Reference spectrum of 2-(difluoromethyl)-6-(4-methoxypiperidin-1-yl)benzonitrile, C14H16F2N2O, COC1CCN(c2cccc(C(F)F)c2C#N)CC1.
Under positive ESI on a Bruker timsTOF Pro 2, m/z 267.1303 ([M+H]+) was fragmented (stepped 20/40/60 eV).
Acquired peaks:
short: 132.025; 207.075 [C11H9F2N2+]; 215.099
medium: 107.030; 114.035; 121.033; 134.041; 141.046; 159.038; 167.072 [C12H9N+]; 195.093; 218.079 [C13H10F2N+]
tall: 161.052; 181.058 [C9H7F2N2+]; 235.105 [C13H13F2N2+]; 267.131 [C14H17F2N2O+]
Ion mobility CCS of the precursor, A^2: 157.1
